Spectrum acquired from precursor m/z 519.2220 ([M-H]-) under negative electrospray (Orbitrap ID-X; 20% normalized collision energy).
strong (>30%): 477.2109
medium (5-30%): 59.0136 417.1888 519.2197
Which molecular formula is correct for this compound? C27H36O10. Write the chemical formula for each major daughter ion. 477.2109 C25H33O9-; 417.1888 C23H29O7-; 59.0136 C2H3O2-. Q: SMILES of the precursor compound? COC(=O)C1(C)C(OC(C)=O)CC(OC(C)=O)C2(C)c3c(O)cc(C(C)C)cc3C(O)C(OC(C)=O)C12.
